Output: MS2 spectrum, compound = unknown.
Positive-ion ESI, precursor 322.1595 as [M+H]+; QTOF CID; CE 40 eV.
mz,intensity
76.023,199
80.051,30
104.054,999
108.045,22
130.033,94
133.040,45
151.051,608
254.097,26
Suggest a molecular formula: C16H23N3O2S. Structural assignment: O=C(NCc1ccnc(OC2CCCC2)c1)N1CCSCC1. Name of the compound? N-{[2-(cyclopentyloxy)pyridin-4-yl]methyl}thiomorpholine-4-carboxamide.
